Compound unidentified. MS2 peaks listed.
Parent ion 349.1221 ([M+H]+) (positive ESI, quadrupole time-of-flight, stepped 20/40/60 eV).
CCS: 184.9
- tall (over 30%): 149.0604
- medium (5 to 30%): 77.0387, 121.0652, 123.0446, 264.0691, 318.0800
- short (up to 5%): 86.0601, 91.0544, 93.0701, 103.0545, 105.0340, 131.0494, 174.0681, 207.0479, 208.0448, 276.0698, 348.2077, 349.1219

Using [M+H]+, the arithmetic 349.1221 - 1.0073 gives 348.1148 Da for M.
93 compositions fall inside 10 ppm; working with C17H20N2O4S (+1.3 ppm; RDBE 9).
Interpretation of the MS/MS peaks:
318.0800 C16H16NO4S+, loss of methylamine (CH5N)
174.0681 C11H10O2+, loss of C6H11N2O2S
149.0604 C9H9O2+, loss of C8H12N2O2S
123.0446 C7H7O2+, loss of C10H14N2O2S
121.0652 C8H9O+, loss of C9H12N2O3S
105.0340 C7H5O+, loss of C10H16N2O3S
77.0387 C6H5+, loss of C11H16N2O4S; phenyl
Fragment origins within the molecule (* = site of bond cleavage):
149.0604 *Cc1ccc2c(c1)OCCO2
Final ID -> Cc1csc(=O)n1CCC(=O)N(C)Cc1ccc2c(c1)OCCO2 | C17H20N2O4S
